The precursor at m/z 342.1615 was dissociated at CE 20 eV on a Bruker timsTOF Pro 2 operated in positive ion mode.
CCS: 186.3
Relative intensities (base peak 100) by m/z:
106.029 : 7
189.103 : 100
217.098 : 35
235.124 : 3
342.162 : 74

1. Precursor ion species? [M+H]+
2. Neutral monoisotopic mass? 341.1540
3. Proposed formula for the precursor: C19H21FN3O2+
4. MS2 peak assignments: 217.098 C12H13N2O2+
5. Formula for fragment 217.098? C12H13N2O2+
6. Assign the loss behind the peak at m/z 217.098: C7H8FN
7. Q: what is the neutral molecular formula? C19H20FN3O2
8. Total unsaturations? 11
9. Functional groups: amide; benzene ring; pyridine; piperidine; aryl fluoride
10. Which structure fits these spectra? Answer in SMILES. CN(C(=O)C1CCCCN1C(=O)c1cccnc1)c1ccc(F)cc1
